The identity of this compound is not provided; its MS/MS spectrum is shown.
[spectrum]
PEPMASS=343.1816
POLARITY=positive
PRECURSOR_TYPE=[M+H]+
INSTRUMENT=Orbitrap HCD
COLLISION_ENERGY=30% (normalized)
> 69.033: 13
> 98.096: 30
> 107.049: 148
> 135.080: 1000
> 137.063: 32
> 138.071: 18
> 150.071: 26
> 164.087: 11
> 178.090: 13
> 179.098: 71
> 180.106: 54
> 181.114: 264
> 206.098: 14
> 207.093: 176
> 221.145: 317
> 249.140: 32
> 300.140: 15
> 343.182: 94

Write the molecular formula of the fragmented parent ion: C20H24FN2O2+
Q: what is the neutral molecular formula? C20H23FN2O2
Equivalents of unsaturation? 10
Elucidated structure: CCC(Oc1ccccc1)C(=O)N1CCN(c2ccc(F)cc2)CC1
